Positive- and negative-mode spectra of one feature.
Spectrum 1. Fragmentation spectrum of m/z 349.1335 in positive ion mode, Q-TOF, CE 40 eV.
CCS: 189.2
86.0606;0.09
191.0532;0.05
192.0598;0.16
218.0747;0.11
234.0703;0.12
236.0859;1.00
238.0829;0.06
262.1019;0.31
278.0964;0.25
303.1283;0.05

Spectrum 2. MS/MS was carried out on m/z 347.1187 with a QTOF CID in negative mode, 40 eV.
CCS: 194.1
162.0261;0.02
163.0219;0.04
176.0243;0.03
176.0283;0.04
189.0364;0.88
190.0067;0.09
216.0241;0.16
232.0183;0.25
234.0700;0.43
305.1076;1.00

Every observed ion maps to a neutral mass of 348.1262 from 349.1335 as [M+H]+; 348.1260 from 347.1187 as [M-H]-.
- What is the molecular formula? C16H20N4O3S
- For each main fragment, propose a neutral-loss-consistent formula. from the [M-H]- precursor, 305.1076 C14H17N4O2S-, 234.0700 C11H12N3OS-, 232.0183 C10H6N3O2S-, 216.0241 C10H6N3OS-, 190.0067 C8H4N3OS-
- SMILES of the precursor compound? CC(=O)NC(C)C(=O)Nc1ccc2nc(N3CCOCC3)sc2c1
